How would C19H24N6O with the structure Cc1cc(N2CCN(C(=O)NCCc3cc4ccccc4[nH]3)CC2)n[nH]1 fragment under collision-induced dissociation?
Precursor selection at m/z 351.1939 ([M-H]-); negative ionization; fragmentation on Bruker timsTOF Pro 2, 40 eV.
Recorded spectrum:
LOW (up to 5%): 108.056 [C5H6N3-], 121.064, 122.071 [C6H8N3-], 163.098 [C8H11N4-]
MID (5 to 30%): 96.057 [C4H6N3-], 130.066 [C9H8N-], 185.071 [C11H9N2O-]
HIGH (over 30%): 165.114 [C8H13N4-]
